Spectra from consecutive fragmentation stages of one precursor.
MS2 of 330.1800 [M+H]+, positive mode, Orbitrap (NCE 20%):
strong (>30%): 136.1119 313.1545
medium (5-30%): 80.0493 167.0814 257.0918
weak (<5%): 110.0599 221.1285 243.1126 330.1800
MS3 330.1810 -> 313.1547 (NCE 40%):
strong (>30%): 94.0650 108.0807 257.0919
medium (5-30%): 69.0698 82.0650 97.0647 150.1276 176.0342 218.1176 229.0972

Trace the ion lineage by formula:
C18H24N3O3+ -(H3N)-> C18H21N2O3+
Chemical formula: C18H23N3O3
Proposed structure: COc1ccc(C(N)=O)cc1NC(=O)C(CC(C)C)n1cccc1
